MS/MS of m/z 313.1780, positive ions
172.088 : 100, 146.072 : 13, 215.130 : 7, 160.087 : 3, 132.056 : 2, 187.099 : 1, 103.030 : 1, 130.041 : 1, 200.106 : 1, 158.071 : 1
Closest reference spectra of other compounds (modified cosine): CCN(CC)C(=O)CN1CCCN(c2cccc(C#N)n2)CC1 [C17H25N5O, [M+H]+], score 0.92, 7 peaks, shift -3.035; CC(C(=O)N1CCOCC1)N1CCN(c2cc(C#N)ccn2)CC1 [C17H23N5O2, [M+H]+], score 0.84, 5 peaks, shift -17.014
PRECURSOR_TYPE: [M+H]+
Neutral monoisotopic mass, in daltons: 312.1699
Which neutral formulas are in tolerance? C13H29O6P (+1.8 ppm), C16H20N6O (+2.8 ppm), C10H25ClN6O3 (+9.8 ppm); 31 CHNOPSFCl formulas within 10 ppm
Proposed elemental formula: C16H20N6O
What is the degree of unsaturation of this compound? 10
Report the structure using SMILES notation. CCc1nnc(CN2CCCN(c3ncccc3C#N)CC2)o1
Compound: 2-{4-[(5-ethyl-1,3,4-oxadiazol-2-yl)methyl]-1,4-diazepan-1-yl}pyridine-3-carbonitrile
MS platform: Bruker timsTOF Pro 2
CE: 40 eV
CCS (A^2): 173.2
